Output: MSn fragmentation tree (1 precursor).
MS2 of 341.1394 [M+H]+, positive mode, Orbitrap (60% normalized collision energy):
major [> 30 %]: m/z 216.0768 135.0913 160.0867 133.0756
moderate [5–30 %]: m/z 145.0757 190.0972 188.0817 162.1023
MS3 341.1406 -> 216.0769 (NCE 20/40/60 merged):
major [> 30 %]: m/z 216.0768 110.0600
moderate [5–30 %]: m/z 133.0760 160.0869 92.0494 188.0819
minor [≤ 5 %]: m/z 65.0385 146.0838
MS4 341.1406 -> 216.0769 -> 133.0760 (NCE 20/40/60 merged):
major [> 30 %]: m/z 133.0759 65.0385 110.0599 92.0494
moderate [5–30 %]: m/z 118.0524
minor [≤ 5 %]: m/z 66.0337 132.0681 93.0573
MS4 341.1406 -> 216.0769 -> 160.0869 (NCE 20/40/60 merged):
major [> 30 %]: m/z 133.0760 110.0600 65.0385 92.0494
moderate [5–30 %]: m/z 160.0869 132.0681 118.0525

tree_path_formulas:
C18H18FN4O2+ -(C7H8FN)-> C11H10N3O2+ -(C3HNO2)-> C8H9N2+
C18H18FN4O2+ -(C7H8FN)-> C11H10N3O2+ -(C2O2)-> C9H10N3+
FORMULA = C18H17FN4O2
SMILES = Cc1ccn2c(=O)c(NC(=O)Nc3ccc(C)c(F)c3)c(C)nc2c1
